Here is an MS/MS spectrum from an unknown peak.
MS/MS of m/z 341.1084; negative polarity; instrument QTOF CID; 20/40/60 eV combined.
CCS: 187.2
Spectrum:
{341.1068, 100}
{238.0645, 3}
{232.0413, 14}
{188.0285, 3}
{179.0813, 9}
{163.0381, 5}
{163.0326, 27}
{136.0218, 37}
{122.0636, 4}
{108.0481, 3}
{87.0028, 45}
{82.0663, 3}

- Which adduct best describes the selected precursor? [M-H]-
- What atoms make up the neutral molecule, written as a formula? C17H18N4O2S
- SMILES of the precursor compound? c1(C(C)NC(=O)NCc2nnc(-c3ccccc3)s2)ccc(C)o1
